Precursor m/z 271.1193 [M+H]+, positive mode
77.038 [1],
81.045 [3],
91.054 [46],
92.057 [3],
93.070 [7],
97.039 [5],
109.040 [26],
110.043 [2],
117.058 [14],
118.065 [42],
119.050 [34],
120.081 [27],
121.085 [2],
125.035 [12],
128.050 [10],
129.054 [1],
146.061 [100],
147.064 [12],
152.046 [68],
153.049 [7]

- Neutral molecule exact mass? 270.1117
- Candidate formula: C14H14N4O2
- Any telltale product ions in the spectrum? 91.054 = benzyl/tropylium
- Which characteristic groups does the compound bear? urea; benzene ring
- Resolved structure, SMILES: Cn1ccnc(NC(=O)N2Cc3ccccc3C2)c1=O
- Name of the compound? N-(4-methyl-3-oxo-3,4-dihydropyrazin-2-yl)-2,3-dihydro-1H-isoindole-2-carboxamide
- Which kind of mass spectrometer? Bruker timsTOF Pro 2
- Collision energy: 40 eV
- CCS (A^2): 160.5
